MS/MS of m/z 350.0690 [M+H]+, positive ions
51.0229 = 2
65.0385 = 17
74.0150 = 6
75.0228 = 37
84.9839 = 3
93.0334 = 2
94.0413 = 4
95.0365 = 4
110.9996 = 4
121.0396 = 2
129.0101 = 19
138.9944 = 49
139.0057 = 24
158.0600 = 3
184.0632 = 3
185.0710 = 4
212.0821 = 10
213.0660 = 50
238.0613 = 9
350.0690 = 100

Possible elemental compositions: C19H12ClN3O2 (-0.2 ppm), C10H18Cl2FN3O5 (+2.8 ppm), C13H12F4N3O2P (+4.0 ppm); 49 CHNOPSFCl formulas within 5 ppm. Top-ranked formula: C19H12ClN3O2. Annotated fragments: 212.0821 C12H10N3O+, 138.9944 C7H4ClO+, 75.0228 C6H3+. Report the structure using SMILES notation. O=C(Nc1cncc(-c2nc3ccccc3o2)c1)c1cccc(Cl)c1. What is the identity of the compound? N-[5-(1,3-benzoxazol-2-yl)pyridin-3-yl]-3-chlorobenzamide. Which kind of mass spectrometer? Orbitrap ID-X, MSn scans merged into one pseudo-MS2. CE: stepped or merged NCE 20/40/60.
